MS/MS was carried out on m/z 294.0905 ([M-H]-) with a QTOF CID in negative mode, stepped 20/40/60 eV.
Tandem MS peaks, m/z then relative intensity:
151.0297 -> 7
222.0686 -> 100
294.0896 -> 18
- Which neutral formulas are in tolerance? C15H18ClNO3 (+0.9 ppm), C11H11F2N7O (-5.2 ppm), C8H14F5N3O3 (+7.6 ppm), C10H18FN3O4S (-8.2 ppm), C10H15F6NO2 (-9.9 ppm); 36 CHNOPSFCl formulas within 10 ppm
- What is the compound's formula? C15H18ClNO3
- Proposed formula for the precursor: C15H17ClNO3-
- Assign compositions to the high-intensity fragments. 222.0686 C12H13ClNO-
- Tentative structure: CCN(CCC(=O)O)C(=O)C1CC1c1ccccc1Cl
